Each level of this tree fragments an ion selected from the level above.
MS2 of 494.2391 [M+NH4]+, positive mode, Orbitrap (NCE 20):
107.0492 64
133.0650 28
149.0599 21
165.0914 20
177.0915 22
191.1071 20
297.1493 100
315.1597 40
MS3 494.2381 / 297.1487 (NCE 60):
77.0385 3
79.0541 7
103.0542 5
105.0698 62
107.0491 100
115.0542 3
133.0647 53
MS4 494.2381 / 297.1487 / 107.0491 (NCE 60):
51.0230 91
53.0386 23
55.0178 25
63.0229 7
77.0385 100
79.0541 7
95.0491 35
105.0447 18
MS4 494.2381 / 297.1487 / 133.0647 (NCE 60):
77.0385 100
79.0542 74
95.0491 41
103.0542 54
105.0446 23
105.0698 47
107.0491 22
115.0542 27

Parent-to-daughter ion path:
C25H36NO9+, minus C6H15NO6 gives C19H21O3+, minus C12H14O2 gives C7H7O+
C25H36NO9+, minus C6H15NO6 gives C19H21O3+, minus C10H12O2 gives C9H9O+
Question: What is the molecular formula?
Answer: C25H32O9
Question: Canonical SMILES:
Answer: O=C(CCc1ccc(O)cc1)CC(CCc1ccc(O)cc1)OC1OC(CO)C(O)C(O)C1O
Question: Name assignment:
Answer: 1,7-bis(4-hydroxyphenyl)-5-[(2R,3R,4S,5S,6R)-3,4,5-trihydroxy-6-(hydroxymethyl)oxan-2-yl]oxyheptan-3-one
Question: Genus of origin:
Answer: Betula
